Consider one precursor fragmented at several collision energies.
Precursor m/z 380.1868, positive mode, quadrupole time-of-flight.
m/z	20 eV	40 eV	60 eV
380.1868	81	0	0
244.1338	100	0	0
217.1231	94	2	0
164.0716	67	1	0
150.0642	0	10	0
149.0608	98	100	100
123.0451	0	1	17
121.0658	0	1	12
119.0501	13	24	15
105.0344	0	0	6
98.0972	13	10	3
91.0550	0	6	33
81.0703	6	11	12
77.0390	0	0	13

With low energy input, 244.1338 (C15H18NO2+) is the prominent product ion; with high energy input, 149.0608 (C9H9O2+) is.
Question: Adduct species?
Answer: [M+H]+
Question: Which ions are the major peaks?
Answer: 244.1338 C15H18NO2+; 217.1231 C14H17O2+; 164.0716 C9H10NO2+; 149.0608 C9H9O2+; 123.0451 C7H7O2+; 121.0658 C8H9O+; 119.0501 C8H7O+; 98.0972 C6H12N+
Question: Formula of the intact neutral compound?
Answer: C23H25NO4
Question: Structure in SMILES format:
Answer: O=C(NCC1(c2ccc3c(c2)OCCO3)CCCC1)C1Cc2ccccc2O1
